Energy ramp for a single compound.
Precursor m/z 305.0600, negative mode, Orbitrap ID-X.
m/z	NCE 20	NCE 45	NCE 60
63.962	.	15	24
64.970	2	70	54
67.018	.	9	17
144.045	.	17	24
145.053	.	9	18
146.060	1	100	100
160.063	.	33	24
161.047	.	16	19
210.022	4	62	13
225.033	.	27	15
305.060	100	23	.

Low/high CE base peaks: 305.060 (C14H13N2O4S-) / 146.060 (C9H8NO-).
Ion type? [M-H]-. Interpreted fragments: 225.033 C9H9N2O3S-, 210.022 C9H8NO3S-, 146.060 C9H8NO-, 145.053 C9H7NO-, 144.045 C9H6NO-, 67.018 C4H3O-, 64.970 HO2S-, 63.962 O2S-. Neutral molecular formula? C14H14N2O4S. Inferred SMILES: O=C1CCc2cc(S(=O)(=O)NCc3ccco3)ccc2N1.
